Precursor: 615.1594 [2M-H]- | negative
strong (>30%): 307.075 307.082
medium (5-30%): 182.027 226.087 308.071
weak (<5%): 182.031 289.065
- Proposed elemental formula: C14H16N2O4S
- Fragment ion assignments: 289.065 C14H13N2O3S-, 182.027 C8H8NO2S-
- Please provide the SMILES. Cc1occc1C(=O)NCc1ccc(CS(N)(=O)=O)cc1
- Which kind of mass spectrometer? Bruker timsTOF Pro 2
- CE: 40 eV
- Collision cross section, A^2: 234.5
